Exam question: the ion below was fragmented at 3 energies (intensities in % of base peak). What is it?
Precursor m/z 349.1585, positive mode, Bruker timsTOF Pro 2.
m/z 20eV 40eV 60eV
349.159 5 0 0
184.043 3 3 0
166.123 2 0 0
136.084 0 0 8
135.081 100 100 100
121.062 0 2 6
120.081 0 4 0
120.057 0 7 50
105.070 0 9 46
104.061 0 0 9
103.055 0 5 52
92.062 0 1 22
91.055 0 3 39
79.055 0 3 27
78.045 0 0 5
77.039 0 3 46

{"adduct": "[M+H]+", "fragments": "135.081 C9H11O+, 120.057 C8H8O+, 105.070 C8H9+, 103.055 C8H7+, 92.062 C7H8+, 91.055 C7H7+, 79.055 C6H7+, 77.039 C6H5+", "formula": "C18H24N2O3S", "smiles": "COc1cc(CN(C)C(C)c2ccc(S(N)(=O)=O)cc2)ccc1C"}
